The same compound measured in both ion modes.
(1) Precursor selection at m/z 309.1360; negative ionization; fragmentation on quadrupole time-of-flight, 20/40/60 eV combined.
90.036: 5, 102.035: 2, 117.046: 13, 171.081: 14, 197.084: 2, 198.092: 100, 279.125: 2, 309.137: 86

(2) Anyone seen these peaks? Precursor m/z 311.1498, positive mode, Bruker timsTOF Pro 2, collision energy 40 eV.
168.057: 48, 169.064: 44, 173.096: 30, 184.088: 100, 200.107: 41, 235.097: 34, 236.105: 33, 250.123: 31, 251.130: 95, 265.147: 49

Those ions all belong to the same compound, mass 310.1433 from 309.1360 as [M-H]-; 310.1425 from 311.1498 as [M+H]+.
What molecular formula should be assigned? C17H18N4O2
Assigned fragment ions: from the [M-H]- precursor, 171.081 C12H11O-, 90.036 C6H4N-
In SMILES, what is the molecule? OCc1ccc(CNc2cccc(-c3nc(C4CC4)n[nH]3)c2)o1
